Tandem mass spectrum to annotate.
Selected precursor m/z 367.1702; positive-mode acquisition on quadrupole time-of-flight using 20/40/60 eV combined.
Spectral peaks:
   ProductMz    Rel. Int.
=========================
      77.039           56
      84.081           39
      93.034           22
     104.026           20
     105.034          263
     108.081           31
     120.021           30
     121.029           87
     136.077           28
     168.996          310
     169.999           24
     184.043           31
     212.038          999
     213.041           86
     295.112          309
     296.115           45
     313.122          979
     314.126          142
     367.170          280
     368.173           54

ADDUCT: [M+H]+
FORMULA: C18H26N2O4S
SMILES: CN(C)S(=O)(=O)c1cccc(C(=O)N2CCCC(OCC3CC3)C2)c1
